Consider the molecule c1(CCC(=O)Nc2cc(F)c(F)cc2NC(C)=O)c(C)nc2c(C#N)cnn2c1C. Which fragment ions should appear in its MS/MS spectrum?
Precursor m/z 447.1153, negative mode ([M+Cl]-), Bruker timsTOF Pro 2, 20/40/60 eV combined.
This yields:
picco 411.138 int. 100 <C20H17F2N6O2->
picco 225.090 int. 6
picco 225.085 int. 6 <C11H11F2N2O->
picco 225.078 int. 37 <C12H9N4O->
picco 199.099 int. 10 <C11H11N4->
picco 185.053 int. 32
picco 167.045 int. 14
picco 143.043 int. 95 <C6H5F2N2->
CCS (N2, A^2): 202.7
